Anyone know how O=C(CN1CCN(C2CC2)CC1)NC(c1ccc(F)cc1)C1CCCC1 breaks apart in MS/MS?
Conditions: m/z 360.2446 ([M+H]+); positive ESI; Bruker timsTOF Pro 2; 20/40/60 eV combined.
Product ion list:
abundant (above 30% of base peak):
109.046 [C7H6F+] 360.245 [C21H31FN3O+]
less abundant (5-30%):
139.124 [C8H15N2+] 177.108 [C12H14F+] 184.145 [C9H18N3O+]
low abundance (below 5%):
83.030 96.082 [C6H10N+] 97.078 [C5H9N2+] 126.116 [C7H14N2+] 135.062 [C9H8F+]
Collision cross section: 191.2
